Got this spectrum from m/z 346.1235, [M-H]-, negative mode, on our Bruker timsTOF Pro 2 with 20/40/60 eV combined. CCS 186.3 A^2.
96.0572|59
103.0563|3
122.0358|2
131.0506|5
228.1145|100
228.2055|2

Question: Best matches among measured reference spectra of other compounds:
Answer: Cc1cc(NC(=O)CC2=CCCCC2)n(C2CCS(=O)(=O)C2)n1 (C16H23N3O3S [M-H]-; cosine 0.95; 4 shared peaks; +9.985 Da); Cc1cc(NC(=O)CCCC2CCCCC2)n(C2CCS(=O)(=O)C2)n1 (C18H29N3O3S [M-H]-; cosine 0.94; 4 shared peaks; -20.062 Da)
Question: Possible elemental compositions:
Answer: C10H27ClN5O2PS (-1.1 ppm), C17H21N3O3S (+1.2 ppm), C18H22NO4P (+6.1 ppm), C13H27ClFNO4S (-7.4 ppm), C14H22F5NOS (-9.9 ppm); 71 CHNOPSFCl formulas within 10 ppm
Question: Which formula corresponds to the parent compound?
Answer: C17H21N3O3S
Question: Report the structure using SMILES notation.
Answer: Cc1cc(NC(=O)CCc2ccccc2)n(C2CCS(=O)(=O)C2)n1
